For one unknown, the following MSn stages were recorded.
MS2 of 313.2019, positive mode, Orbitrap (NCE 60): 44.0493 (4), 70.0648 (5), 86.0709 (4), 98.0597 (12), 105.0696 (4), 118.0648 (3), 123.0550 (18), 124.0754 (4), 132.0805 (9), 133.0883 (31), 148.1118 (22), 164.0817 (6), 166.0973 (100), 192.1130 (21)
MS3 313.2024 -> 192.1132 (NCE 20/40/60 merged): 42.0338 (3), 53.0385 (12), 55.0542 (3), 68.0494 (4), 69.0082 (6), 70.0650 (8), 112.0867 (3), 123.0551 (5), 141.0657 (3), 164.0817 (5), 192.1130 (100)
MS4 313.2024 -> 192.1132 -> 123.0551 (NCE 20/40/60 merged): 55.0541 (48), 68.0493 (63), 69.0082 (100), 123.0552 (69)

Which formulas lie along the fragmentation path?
C18H25N4O+ -(C8H11N)-> C10H14N3O+ -(C4H7N)-> C6H7N2O+
What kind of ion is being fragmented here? [M+H]+. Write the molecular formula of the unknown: C18H24N4O. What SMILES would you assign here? Cc1ccc(C)c(N2CCN(c3nc(=O)c(C)c(C)[nH]3)CC2)c1.
